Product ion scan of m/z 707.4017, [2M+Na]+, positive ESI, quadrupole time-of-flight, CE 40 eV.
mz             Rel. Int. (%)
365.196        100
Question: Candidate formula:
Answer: C19H26N4O2
Question: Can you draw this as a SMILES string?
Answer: n1(-c2ccc(OC)cc2)ccc(CNC(=O)N2CCCCCCC2)n1
